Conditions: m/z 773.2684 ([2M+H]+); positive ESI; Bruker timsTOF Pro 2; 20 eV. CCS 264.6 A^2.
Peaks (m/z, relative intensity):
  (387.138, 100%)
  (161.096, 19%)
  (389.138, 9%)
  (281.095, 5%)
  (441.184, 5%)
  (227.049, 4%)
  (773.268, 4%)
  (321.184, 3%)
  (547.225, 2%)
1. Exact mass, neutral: 386.1300
2. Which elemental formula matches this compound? C20H22N2O4S
3. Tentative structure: O=C1NCCc2ccc(S(=O)(=O)NCc3ccccc3OCC3CC3)cc21
4. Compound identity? N-{[2-(cyclopropylmethoxy)phenyl]methyl}-1-oxo-1,2,3,4-tetrahydroisoquinoline-7-sulfonamide
